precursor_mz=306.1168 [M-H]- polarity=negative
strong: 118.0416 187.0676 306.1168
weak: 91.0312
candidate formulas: C14H23F2NS2 (+0.3 ppm), C17H14FN5 (+2.5 ppm), C13H19F2NO5 (+3.1 ppm), C12H20F2N3O2P (-6.7 ppm); 30 CHNOPSFCl formulas within 10 ppm
formula: C17H14FN5
precursor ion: C17H13FN5-
fragments: 187.0676 C11H8FN2-; 118.0416 C6H4N3-
smiles: CC(Nc1ccnc2cc(F)ccc12)c1nnc2ccccn12
instrument: Bruker timsTOF Pro 2
collision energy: 20 eV
ccs: 170.4
